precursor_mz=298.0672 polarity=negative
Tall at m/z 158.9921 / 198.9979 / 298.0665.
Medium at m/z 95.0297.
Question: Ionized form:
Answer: [M-H]-
Question: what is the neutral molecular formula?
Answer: C12H14FN3O3S
Question: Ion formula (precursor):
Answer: C12H13FN3O3S-
Question: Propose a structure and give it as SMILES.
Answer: CC(C)(C)c1nc(NS(=O)(=O)c2cccc(F)c2)no1
Question: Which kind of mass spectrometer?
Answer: Bruker timsTOF Pro 2
Question: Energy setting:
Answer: 20 eV
Question: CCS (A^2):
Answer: 166.8
